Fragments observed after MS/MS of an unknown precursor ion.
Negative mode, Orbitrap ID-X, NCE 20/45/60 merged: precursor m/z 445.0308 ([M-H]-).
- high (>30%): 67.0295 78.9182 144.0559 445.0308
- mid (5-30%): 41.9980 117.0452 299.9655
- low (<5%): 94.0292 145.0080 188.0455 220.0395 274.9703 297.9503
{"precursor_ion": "C22H14BrN4O2-", "fragments": "144.0559 C8H6N3-; 78.9182 Br-; 67.0295 C3H3N2-", "diagnostic_ions": "78.9182 = bromide; 41.9980 = cyanate", "formula": "C22H15BrN4O2", "rdbe": "17", "name": "N-[4-(4-bromobenzoyl)phenyl]-6-(1H-pyrazol-1-yl)nicotinamide", "smiles": "O=C(Nc1ccc(C(=O)c2ccc(Br)cc2)cc1)c1ccc(-n2cccn2)nc1"}
